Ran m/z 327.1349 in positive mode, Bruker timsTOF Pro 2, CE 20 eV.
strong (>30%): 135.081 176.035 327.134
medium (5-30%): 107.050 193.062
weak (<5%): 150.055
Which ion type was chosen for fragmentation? [M+H]+
Formulas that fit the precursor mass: C10H20ClFN6O3 (+2.1 ppm), C18H18N2O4 (+3.0 ppm), C16H20F2N2OS (+3.6 ppm); 54 CHNOPSFCl formulas within 10 ppm
Candidate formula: C18H18N2O4
For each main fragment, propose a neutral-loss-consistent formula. 176.035 C9H6NO3+, 135.081 C9H11O+, 107.050 C7H7O+
Which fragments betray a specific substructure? 107.050 = hydroxybenzyl
Structure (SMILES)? CC(Cc1ccc(O)cc1)NC(=O)c1ccc2c(c1)OCC(=O)N2
